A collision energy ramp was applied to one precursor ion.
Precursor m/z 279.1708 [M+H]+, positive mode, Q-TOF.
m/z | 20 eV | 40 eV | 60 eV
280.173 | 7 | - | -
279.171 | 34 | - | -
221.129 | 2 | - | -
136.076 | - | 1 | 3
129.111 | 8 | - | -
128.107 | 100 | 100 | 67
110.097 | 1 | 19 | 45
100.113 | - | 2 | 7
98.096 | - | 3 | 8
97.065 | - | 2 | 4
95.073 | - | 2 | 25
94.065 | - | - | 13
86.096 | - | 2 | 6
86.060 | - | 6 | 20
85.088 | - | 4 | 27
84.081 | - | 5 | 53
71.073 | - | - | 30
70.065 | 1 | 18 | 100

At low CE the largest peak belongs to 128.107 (C7H14NO+); by high CE, 70.065 (C4H8N+) is largest.
Propose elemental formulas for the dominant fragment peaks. 128.107 C7H14NO+, 110.097 C7H12N+, 95.073 C6H9N+, 94.065 C6H8N+, 86.060 C4H8NO+, 85.088 C5H11N+, 84.081 C5H10N+, 71.073 C4H9N+. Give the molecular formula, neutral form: C15H22N2O3. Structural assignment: COc1cccc(NC(=O)CN2CC(C)OC(C)C2)c1.
